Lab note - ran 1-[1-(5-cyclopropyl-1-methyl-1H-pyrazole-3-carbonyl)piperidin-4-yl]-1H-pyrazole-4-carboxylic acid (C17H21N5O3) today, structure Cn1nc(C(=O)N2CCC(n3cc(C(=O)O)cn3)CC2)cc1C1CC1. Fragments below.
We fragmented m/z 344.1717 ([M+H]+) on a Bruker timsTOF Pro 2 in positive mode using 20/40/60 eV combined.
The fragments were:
#peak_mz  RA  assignment
149.072  100  C8H9N2O+
326.162  28  C17H20N5O2+
344.172  21  C17H22N5O3+
232.145  7  C13H18N3O+
178.099  6  C9H12N3O+
